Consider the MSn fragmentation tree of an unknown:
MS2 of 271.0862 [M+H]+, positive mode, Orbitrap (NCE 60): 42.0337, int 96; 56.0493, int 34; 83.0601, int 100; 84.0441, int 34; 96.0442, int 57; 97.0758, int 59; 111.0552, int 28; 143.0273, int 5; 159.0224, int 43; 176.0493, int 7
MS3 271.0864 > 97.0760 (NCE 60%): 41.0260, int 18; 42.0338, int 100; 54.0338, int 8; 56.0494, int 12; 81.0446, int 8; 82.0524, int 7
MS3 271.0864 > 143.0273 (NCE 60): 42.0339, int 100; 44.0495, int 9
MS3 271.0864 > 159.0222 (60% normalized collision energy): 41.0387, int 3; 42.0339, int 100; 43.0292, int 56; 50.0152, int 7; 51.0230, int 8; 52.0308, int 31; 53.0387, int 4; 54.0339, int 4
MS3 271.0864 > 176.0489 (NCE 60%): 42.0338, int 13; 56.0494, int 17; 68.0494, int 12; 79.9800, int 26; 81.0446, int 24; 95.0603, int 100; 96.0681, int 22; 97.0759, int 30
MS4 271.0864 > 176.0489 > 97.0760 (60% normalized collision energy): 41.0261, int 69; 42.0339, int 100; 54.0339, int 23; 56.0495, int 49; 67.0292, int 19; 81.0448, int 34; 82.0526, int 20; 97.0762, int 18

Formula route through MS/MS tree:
C10H15N4O3S+ -(C5H6N2O3S)-> C5H9N2+
C10H15N4O3S+ -(C5H8N2O2)-> C5H7N2OS+
C10H15N4O3S+ -(C5H8N2O)-> C5H7N2O2S+
C10H15N4O3S+ -(C5H5NO)-> C5H10N3O2S+ -(HNO2S)-> C5H9N2+
What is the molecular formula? C10H14N4O3S
2D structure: Cc1nn(C)cc1S(=O)(=O)NCc1ocnc1C
